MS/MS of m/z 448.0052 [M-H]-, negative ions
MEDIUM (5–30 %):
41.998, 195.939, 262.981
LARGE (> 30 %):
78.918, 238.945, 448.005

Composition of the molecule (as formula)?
C19H17BrClN3O3
Key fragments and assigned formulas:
41.998 CNO-
Rings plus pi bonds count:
12
Which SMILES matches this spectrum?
O=C(CCCn1c(=O)[nH]c2ccc(Br)cc2c1=O)NCc1cccc(Cl)c1
Which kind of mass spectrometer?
Orbitrap ID-X
CE:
merged NCE 20/45/60
